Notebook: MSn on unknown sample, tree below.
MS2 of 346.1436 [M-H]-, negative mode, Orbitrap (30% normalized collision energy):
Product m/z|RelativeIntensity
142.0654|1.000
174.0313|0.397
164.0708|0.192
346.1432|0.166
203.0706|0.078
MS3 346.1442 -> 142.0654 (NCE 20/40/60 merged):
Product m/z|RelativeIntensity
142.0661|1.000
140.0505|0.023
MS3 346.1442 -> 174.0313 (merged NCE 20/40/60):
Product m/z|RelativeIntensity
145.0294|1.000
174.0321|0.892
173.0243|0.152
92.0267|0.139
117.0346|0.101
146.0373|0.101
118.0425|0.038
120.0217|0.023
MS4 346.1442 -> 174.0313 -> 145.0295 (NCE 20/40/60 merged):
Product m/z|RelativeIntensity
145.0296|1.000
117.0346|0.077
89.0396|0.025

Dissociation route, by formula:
C22H20NO3- -(C12H12O3)-> C10H8N-
C22H20NO3- -(C12H14N)-> C10H6O3- -(CHO)-> C9H5O2-
Question: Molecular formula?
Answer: C22H21NO3
Question: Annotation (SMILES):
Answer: CCOc1ccc(C(=O)CCC(=O)Nc2cccc3ccccc23)cc1
